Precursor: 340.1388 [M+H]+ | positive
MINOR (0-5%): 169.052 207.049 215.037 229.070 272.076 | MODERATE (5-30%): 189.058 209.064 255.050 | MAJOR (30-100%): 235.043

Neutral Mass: 339.1307
Candidate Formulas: C15H16F3N5O (+2.4 ppm), C14H27Cl2N3S (+3.7 ppm), C15H19F2N5S (-4.1 ppm), C9H18F5N5O3 (-4.3 ppm), C12H17N7O5 (+7.1 ppm); 48 CHNOPSFCl formulas within 10 ppm
Formula: C15H16F3N5O
Precursor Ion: C15H17F3N5O+
Fragments: 255.050 C10H6F3N4O+; 235.043 C10H5F2N4O+; 215.037 C10H4FN4O+
Smiles: CC1(NC(=O)Nc2ccn(-c3ncccc3C(F)(F)F)n2)CCC1
Instrument: Bruker timsTOF Pro 2
Collision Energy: 40 eV
Ccs: 175.2
